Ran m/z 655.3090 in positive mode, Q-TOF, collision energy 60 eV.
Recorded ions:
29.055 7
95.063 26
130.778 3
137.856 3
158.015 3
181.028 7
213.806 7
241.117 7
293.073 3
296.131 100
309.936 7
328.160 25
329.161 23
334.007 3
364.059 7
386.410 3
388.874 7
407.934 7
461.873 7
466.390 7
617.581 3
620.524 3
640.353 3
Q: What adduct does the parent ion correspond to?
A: [2M+H]+
Q: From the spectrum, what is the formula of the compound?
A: C16H25NO4S
Q: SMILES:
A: C1CCC(OC)C(NCc2ccc(S(=O)(=O)CCO)cc2)C1
